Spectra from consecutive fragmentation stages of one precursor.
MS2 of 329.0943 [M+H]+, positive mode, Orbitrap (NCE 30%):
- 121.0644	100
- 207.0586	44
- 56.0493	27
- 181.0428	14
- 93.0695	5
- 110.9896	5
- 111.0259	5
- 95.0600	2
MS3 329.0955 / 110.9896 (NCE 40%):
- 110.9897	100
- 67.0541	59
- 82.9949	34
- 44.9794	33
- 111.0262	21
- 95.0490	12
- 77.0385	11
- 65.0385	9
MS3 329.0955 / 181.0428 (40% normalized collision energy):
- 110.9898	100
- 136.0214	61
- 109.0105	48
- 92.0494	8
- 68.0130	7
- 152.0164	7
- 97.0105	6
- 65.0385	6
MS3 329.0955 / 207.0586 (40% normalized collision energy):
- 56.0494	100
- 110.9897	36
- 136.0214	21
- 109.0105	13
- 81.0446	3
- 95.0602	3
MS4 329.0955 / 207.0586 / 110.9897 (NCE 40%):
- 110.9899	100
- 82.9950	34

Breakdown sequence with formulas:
C17H17N2O3S+, minus C9H8O2 gives C8H9N2OS+
C17H17N2O3S+, minus C7H6O2 gives C10H11N2OS+
Proposed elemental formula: C17H16N2O3S
Propose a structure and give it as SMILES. CC(Oc1ccccc1)C(=O)NCc1cc(-c2cccs2)on1
